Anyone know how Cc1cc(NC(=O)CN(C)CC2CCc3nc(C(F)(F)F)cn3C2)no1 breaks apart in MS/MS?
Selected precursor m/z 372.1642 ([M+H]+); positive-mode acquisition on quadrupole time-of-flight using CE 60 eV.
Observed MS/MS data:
111.0555 [100] [C5H7N2O+] 181.0578 [88] 84.0444 [40] [C4H6NO+] 201.0637 [35] [C9H8F3N2+] 183.0729 [25] [C9H9F2N2+] 203.0797 [18] [C9H10F3N2+] 149.0327 [14] [C5H4F3N2+] 97.0764 [13] [C5H9N2+] 139.0505 [10] [C6H7N2O2+] 189.0643 [10] [C8H8F3N2+] 125.0351 [8] [C5H5N2O2+] 99.0554 [8] [C4H7N2O+] 168.0497 [6] 175.0491 [6] [C9H7N2O2+] 96.0814 [6] [C6H10N+] 161.0524 [5].
